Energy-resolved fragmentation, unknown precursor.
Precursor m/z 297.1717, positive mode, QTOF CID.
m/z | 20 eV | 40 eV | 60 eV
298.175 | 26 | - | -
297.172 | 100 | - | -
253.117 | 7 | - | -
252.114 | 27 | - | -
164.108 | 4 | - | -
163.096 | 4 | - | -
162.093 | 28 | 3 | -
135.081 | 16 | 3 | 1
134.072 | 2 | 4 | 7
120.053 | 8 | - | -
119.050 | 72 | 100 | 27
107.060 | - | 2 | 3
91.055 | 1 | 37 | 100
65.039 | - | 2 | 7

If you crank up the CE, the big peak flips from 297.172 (C17H21N4O+) to 91.055 (C7H7+).
Which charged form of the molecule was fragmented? [M+H]+. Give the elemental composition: C17H20N4O. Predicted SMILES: n1cncc2c1CN(Cc1cccc(C(=O)N(C)C)c1)CC2.
